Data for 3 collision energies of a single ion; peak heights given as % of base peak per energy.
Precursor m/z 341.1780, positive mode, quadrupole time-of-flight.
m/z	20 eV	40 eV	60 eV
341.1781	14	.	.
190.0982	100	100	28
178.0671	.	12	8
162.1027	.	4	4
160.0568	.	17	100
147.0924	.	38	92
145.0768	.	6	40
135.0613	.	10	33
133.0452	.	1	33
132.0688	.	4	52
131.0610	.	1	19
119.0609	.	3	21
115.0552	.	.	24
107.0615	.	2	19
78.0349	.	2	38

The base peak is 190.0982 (C10H12N3O+) when the collision energy is low and 160.0568 (C10H7FN+) when it is high.
Q: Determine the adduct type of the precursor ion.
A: [M+H]+
Q: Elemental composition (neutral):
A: C19H21FN4O
Q: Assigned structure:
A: O=C(NC1CCN(c2ccccn2)C1)N1CCc2cc(F)ccc2C1
